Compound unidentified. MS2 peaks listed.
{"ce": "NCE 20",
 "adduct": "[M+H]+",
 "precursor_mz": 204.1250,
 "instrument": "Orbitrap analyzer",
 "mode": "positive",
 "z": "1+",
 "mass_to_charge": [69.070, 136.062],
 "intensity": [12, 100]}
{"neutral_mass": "203.1171", "precursor_ion": "C10H14N5+", "fragments": "136.062 C5H6N5+; 69.070 C5H9+", "diagnostic_ions": "136.062 = protonated adenine; 69.070 = prenyl cation", "formula": "C10H13N5", "rdbe": "7", "name": "Triacanthine", "smiles": "CC(C)=CCn1cnc(N)c2ncnc1-2"}
